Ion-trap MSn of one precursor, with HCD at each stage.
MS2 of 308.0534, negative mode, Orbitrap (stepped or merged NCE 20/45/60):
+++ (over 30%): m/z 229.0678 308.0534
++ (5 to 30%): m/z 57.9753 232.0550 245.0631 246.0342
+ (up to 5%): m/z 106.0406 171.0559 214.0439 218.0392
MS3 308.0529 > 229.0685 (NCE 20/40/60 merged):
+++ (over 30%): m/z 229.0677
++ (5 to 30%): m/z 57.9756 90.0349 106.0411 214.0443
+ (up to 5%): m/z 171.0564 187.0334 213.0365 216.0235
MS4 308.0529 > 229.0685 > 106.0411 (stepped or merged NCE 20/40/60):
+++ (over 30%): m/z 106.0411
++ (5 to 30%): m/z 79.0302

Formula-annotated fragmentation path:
C13H14N3O2S2- -(CH3O2S)-> C12H11N3S- -(C7H7S)-> C5H4N3-
Which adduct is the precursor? [M-H]-. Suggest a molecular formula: C13H15N3O2S2. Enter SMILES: c1(Nc2nc(SC)ncc2C)ccc(S(C)(=O)=O)cc1.
